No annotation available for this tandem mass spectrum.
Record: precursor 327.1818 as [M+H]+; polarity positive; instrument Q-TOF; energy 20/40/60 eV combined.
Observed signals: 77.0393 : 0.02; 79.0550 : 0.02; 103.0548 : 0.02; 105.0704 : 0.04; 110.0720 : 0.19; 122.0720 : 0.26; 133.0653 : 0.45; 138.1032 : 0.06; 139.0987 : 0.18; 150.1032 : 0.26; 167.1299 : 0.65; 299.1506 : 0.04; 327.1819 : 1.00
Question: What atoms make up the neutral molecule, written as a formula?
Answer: C18H22N4O2
Question: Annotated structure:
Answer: Cn1c(CNC(=O)Cc2ccc3c(c2)CCO3)nnc1C1CCC1
